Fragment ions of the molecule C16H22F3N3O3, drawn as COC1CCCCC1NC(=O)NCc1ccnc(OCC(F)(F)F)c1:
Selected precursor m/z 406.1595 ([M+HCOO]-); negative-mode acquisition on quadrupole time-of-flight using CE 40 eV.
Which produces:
m_z = { 360.155,231.039,229.049,214.101,185.053,176.033,165.048,145.041,121.040,118.031,117.046,93.022 };
abundance = { 17,100,4,11,93,58,70,94,39,13,28,16 };
label = ["C16H21F3N3O3-","C9H6F3N2O2-","","","C8H7F2N2O-","C7H5F3NO-","","C8H5N2O-","C6H5N2O-","","C7H5N2-","C5H3NO-"]
CCS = 199.0
